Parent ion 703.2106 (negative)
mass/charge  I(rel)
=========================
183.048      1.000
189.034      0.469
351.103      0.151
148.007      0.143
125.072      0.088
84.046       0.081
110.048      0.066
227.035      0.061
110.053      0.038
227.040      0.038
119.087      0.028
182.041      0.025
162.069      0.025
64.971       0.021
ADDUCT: [2M-H]-
FORMULA: C16H20N2O5S
FRAGMENTS: 189.034 C6H9N2O3S-, 183.048 C9H11O2S-, 125.072 C6H9N2O-, 110.048 C5H6N2O-, 84.046 C4H6NO-
RDBE: 8
GROUPS: carboxylic acid; sulfonamide; benzene ring
SMILES: c1(C(C)C)ccc(C(=O)O)cc1S(=O)(=O)N(C)c1c(C)noc1C
NAME: 3-[(3,5-dimethyl-1,2-oxazol-4-yl)(methyl)sulfamoyl]-4-(propan-2-yl)benzoic acid
INSTRUMENT: Bruker timsTOF Pro 2
COLLISION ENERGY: 60 eV
CCS: 255.5
